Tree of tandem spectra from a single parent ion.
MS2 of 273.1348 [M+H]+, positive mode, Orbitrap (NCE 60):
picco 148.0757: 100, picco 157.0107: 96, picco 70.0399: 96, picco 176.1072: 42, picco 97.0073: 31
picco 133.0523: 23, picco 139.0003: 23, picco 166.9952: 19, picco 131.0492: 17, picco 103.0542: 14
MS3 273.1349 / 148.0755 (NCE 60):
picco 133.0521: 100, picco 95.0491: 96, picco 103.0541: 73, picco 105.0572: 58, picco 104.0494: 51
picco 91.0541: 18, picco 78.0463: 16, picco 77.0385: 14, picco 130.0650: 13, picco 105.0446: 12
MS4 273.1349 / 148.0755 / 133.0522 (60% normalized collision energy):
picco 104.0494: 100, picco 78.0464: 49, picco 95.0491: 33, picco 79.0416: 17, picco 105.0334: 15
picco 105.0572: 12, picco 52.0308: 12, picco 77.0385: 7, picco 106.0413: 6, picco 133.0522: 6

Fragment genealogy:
C14H17N4O2+, minus C5H7N3O gives C9H10NO+, minus CH3 gives C8H7NO+
{"formula": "C14H16N4O2", "name": "1-(8-hydroxy-1,2,3,4-tetrahydroquinolin-1-yl)-2-(1H-1,2,4-triazol-1-yl)propan-1-one", "smiles": "CC(C(=O)N1CCCc2cccc(O)c21)n1cncn1"}
